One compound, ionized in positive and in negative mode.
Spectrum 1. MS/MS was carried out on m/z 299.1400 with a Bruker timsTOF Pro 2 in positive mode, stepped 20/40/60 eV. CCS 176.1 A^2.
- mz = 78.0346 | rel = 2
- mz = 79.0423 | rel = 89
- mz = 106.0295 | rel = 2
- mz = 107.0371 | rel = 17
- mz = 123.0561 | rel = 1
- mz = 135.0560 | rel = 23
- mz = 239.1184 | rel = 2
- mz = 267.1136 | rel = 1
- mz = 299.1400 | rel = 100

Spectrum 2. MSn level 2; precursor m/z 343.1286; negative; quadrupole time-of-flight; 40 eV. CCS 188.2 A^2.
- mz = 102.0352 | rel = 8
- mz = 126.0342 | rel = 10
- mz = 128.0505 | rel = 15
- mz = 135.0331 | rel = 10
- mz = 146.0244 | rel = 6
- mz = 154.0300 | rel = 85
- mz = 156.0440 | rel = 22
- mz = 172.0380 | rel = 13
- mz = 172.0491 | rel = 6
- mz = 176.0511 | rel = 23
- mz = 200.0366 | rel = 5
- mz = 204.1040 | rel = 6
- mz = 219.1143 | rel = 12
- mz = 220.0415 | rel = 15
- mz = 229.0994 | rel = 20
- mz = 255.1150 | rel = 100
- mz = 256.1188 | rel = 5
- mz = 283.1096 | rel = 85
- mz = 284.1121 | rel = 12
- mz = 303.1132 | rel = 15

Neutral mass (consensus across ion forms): 298.1327 from 299.1400 as [M+H]+; 298.1304 from 343.1286 as [M+HCOO]-
Candidate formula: C17H18N2O3. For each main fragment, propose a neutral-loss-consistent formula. from the [M+H]+ precursor, 135.0560 C7H7N2O+; 107.0371 C6H5NO+; 79.0423 C5H5N+. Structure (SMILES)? COC(=O)C(C)(CNC(=O)c1ccncc1)c1ccccc1.
